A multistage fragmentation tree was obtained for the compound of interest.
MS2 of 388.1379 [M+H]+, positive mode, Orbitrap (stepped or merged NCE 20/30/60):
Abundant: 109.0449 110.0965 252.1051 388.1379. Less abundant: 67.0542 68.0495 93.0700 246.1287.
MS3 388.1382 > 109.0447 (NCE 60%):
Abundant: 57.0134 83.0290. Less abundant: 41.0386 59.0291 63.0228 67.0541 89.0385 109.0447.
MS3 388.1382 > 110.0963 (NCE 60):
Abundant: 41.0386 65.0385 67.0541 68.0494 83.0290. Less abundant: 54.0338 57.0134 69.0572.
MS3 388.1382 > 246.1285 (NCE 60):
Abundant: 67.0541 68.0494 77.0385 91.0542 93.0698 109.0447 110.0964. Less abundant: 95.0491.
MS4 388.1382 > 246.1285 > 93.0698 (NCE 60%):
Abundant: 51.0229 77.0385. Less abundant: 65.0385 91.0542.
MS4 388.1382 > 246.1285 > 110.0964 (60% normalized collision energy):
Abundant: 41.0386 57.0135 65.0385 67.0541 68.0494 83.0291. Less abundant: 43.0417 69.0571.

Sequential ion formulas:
C21H23FNO3S+ -(C14H17NO3S)-> C7H6F+
C21H23FNO3S+ -(C14H11FO3S)-> C7H12N+
C21H23FNO3S+ -(C6H6O2S)-> C15H17FNO+ -(C8H8FNO)-> C7H9+
C21H23FNO3S+ -(C6H6O2S)-> C15H17FNO+ -(C8H5FO)-> C7H12N+
{"formula": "C21H22FNO3S", "smiles": "c1cc(F)ccc1CC(=O)N1C2CCC1CC(S(=O)(=O)c1ccccc1)C2"}
